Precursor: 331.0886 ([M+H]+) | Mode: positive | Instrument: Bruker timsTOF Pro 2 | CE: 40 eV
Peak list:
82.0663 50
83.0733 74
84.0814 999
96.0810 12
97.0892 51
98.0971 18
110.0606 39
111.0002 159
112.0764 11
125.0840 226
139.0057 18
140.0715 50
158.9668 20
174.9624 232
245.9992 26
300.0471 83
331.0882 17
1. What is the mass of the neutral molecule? 330.0805
2. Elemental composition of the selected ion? C14H20ClN2O3S+
3. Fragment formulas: 300.0471 C13H15ClNO3S+, 174.9624 C6H4ClO2S+, 125.0840 C7H11NO+, 111.0002 C6H4Cl+, 84.0814 C5H10N+
4. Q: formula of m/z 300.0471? C13H15ClNO3S+
5. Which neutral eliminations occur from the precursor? CH5N (methylamine) to 300.0471
6. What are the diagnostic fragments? 84.0814 = tetrahydropyridinium (piperidine type)
7. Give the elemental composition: C14H19ClN2O3S
8. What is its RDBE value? 6
9. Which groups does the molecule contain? amide, secondary amine, benzene ring, piperidine, aryl chloride
10. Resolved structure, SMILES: CNC1CCCN(C(=O)CS(=O)(=O)c2ccc(Cl)cc2)C1
